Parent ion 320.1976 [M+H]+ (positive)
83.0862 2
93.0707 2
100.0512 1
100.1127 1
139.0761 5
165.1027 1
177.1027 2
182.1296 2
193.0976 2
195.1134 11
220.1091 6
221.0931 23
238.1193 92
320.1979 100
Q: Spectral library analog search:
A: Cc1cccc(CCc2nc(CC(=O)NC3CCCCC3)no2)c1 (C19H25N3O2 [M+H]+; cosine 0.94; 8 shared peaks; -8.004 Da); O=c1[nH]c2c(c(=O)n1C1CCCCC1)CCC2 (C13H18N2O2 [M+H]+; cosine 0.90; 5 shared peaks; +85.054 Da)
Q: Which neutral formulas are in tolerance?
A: C10H25N9OS (+0.1 ppm), C17H25N3O3 (+2.3 ppm), C14H26F5NO (-9.8 ppm); 17 CHNOPSFCl formulas within 10 ppm
Q: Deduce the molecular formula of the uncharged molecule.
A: C17H25N3O3
Q: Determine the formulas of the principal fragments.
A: 238.1193 C11H16N3O3+, 221.0931 C11H13N2O3+, 220.1091 C11H14N3O2+, 195.1134 C10H15N2O2+
Q: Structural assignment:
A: O=C(Cc1noc(C2CC23CCOCC3)n1)NC1CCCCC1
Q: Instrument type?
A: Bruker timsTOF Pro 2
Q: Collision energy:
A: 20 eV
Q: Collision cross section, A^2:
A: 187.5
